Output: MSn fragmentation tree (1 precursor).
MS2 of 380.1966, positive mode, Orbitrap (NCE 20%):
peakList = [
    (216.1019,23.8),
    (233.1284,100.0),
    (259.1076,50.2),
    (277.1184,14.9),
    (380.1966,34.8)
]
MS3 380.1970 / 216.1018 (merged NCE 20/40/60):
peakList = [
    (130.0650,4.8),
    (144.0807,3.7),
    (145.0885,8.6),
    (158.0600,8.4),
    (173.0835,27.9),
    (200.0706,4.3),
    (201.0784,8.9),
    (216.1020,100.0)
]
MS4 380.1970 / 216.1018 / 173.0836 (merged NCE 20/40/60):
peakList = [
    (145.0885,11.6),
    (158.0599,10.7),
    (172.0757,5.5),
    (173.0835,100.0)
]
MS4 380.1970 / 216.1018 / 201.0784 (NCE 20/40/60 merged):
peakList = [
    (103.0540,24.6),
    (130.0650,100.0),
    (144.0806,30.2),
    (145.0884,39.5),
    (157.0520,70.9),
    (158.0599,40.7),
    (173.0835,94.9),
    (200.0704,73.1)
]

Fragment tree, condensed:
C22H26N3O3+, minus C9H12N2O gives C13H14NO2+, minus C2H3O gives C11H11NO+
C22H26N3O3+, minus C9H12N2O gives C13H14NO2+, minus CH3 gives C12H11NO2+
{"adduct": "[M+H]+", "formula": "C22H25N3O3", "smiles": "COc1ccc2c(c1)C1(CCN(C(=O)NCCc3ccccc3)C1)C(=O)N2C", "name": "5-METHOXY-1-METHYL-2-OXO-N-(2-PHENYLETHYL)-1,2-DIHYDROSPIRO[INDOLE-3,3'-PYRROLIDINE]-1'-CARBOXAMIDE"}
